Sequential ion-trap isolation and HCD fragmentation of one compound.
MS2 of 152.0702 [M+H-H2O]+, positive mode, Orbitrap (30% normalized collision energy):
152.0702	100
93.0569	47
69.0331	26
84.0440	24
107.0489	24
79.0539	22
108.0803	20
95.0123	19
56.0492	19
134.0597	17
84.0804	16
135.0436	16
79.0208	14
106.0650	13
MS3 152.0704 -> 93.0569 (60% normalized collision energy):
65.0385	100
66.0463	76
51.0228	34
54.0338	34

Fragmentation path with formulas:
C8H10NO2+ -(C2H3O2)-> C6H7N+
Formula: C8H11NO3
Smiles: O=C(O)C1(C(=O)NC2CC2)CC1
Name: 1-(cyclopropylcarbamoyl)cyclopropane-1-carboxylic acid
